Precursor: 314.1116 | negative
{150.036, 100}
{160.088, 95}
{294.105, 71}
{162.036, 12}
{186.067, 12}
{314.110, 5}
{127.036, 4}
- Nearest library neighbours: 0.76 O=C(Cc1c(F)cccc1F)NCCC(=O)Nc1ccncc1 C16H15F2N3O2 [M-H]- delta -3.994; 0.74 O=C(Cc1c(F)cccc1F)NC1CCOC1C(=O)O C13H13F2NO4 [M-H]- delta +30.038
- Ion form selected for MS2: [M-H]-
- Formula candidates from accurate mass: C12H21N5OS2 (+0.4 ppm), C17H15F2N3O (+1.8 ppm), C11H26ClN3OS2 (-5.4 ppm); 42 CHNOPSFCl formulas within 10 ppm
- Give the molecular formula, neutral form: C17H15F2N3O
- Connectivity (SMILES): Cc1ccc2[nH]c(CNC(=O)Cc3c(F)cccc3F)nc2c1
- Which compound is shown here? 2-(2,6-difluorophenyl)-N-[(5-methyl-1H-1,3-benzodiazol-2-yl)methyl]acetamide
- Which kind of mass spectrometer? Bruker timsTOF Pro 2
- Collision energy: 20 eV
- CCS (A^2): 176.6
